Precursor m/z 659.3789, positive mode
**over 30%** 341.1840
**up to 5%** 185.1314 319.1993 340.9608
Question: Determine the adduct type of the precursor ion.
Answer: [2M+Na]+
Question: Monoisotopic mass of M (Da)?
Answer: 318.1943
Question: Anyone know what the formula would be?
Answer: C18H26N2O3
Question: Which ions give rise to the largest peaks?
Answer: 341.1840 C18H26N2NaO3+
Question: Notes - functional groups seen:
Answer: alcohol, urea, benzene ring, pyrrolidine
Question: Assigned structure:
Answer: O=C(NC1CCCC(c2ccccc2)C1)N1CC(O)CC1CO
Question: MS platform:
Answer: Bruker timsTOF Pro 2
Question: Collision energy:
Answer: stepped 20/40/60 eV
Question: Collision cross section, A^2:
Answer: 250.5
